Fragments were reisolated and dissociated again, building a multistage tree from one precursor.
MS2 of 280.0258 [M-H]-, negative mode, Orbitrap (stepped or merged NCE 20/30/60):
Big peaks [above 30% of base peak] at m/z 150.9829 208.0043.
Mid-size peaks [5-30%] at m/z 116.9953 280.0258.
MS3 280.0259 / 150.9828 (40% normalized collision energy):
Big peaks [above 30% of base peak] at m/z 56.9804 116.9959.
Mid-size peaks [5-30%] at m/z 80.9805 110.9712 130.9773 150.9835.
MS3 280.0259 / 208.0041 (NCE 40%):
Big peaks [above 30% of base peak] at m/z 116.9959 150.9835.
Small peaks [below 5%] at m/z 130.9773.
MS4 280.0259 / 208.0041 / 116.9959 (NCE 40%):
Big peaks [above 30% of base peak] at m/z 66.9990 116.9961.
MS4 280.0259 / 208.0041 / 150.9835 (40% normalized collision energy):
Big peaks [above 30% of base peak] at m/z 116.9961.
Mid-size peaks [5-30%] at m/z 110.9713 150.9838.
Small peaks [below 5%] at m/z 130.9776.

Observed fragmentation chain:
C10H9F3NO3S-, minus C5H7NO3 gives C5H2F3S-
C10H9F3NO3S-, minus FH5O3 gives C10H4F2NS-
Formula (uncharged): C10H10F3NO3S. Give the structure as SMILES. CN(CCC(=O)O)C(=O)c1ccsc1C(F)(F)F.
